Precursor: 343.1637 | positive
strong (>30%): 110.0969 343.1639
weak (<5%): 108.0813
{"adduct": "[M+H]+", "formula": "C17H21F3N2O2", "fragments": "110.0969 C7H12N+, 108.0813 C7H10N+", "groups": "amide; tertiary amine; benzene ring; pyrrolidine; trifluoromethyl", "smiles": "N12CCCC1(C(=O)NCCOc1ccc(C(F)(F)F)cc1)CCC2", "instrument": "Bruker timsTOF Pro 2", "collision_energy": "stepped 20/40/60 eV", "ccs": "178.0"}
